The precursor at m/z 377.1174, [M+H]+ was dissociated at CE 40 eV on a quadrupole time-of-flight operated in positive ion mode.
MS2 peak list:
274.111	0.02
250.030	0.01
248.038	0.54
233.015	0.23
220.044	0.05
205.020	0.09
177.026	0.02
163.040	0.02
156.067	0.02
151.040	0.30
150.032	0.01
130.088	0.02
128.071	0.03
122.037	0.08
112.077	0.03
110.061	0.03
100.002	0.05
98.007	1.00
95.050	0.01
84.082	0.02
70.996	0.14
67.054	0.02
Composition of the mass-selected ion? C18H21N2O5S+
From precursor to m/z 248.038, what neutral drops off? C6H11NO2
Formula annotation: C18H20N2O5S
Structural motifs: carboxylic acid; amide; methoxy; benzene ring; piperidine; thiazole
Propose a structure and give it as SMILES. COc1cc(C(=O)N2CCC(C(=O)O)CC2)ccc1OCc1cscn1
Name: 1-{3-methoxy-4-[(1,3-thiazol-4-yl)methoxy]benzoyl}piperidine-4-carboxylic acid
